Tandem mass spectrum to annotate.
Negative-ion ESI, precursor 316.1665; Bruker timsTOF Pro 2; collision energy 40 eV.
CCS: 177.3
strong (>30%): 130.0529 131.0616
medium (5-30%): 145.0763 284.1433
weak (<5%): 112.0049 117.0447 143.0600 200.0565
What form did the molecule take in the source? [M-H]-. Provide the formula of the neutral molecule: C17H23N3O3. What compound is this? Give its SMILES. n1(CC(=O)NC(CC(C)C)C(=O)OC)c(C)nc2ccccc21. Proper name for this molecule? methyl 4-methyl-2-[2-(2-methyl-1H-1,3-benzodiazol-1-yl)acetamido]pentanoate.
